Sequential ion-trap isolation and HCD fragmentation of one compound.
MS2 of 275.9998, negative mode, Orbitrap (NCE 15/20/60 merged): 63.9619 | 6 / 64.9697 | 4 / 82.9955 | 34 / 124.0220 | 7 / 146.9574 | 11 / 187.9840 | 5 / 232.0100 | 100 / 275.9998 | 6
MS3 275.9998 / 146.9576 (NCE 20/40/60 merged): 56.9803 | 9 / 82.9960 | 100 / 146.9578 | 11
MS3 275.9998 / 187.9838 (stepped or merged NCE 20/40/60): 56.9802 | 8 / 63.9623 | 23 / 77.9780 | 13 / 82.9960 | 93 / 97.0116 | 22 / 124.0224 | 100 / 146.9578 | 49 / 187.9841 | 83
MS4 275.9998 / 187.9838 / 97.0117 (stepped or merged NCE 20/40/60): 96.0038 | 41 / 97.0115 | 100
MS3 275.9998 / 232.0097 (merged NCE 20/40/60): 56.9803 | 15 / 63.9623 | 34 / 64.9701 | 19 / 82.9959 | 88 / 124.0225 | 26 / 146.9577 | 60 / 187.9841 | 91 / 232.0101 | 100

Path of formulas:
C9H10NO5S2-, minus C5H7NO3 gives C4H3O2S2-
C9H10NO5S2-, minus C3H4O3 gives C6H6NO2S2-
C9H10NO5S2-, minus CO2 gives C8H10NO3S2-
{"adduct": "[M-H]-", "formula": "C9H11NO5S2", "smiles": "O=C(O)c1cc(S(=O)(=O)N2CCOCC2)cs1"}
